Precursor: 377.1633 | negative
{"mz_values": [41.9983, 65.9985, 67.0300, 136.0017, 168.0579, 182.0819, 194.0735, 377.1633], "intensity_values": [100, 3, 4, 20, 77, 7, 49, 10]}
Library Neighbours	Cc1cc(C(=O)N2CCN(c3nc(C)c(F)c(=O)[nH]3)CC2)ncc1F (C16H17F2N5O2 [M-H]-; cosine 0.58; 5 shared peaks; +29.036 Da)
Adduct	[M-H]-
Formula	C18H23FN4O4
Groups	amide, piperazine, furan, pyrimidine, aryl fluoride
Smiles	Cc1nc(N2CCN(C(=O)c3ccc(COC(C)C)o3)CC2)[nH]c(=O)c1F
Instrument	Orbitrap ID-X
Collision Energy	NCE 45
